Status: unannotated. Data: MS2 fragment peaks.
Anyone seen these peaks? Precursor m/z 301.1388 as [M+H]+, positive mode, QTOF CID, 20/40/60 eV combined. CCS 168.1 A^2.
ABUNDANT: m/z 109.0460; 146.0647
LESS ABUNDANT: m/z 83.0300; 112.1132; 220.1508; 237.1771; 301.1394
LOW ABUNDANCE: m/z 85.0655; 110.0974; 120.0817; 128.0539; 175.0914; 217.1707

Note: [M+H]+ assumed; M = 301.1388 - 1.0073 = 300.1315 Da.
Mass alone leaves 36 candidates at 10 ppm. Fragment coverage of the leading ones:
C12H15F3N6 +1.6 ppm, 87%
C14H21FN2O2S +2.5 ppm, 100%
C19H18F2O -3.5 ppm, 60%
C16H19F3O2 -7.3 ppm, 60%
C14H18F2N2O3 +9.9 ppm, 73%
In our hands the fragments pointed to C14H21FN2O2S: +2.5 ppm, RDBE 5.
Sub-formulas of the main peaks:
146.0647 C6H12NOS+, loss of C8H10FNO
112.1132 C7H14N+, loss of C7H8FNO2S
109.0460 C7H6F+, loss of C7H16N2O2S; fluorobenzyl
Verdict: c1cc(CS(=O)(=O)N2CCCC(C)C2CN)ccc1F (formula C14H21FN2O2S).
